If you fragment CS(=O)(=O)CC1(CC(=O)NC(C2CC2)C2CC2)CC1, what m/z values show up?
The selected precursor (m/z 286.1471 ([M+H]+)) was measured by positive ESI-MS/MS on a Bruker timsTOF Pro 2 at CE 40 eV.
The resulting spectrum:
m/e | Abundance
:-: | :-:
95.0865 | 100
93.0708 | 23
67.0555 | 12
112.1126 | 11
147.0483 | 8
77.0398 | 7
81.0017 | 5
80.0626 | 5
91.0551 | 5
83.0501 | 2
79.0551 | 2
CCS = 165.6
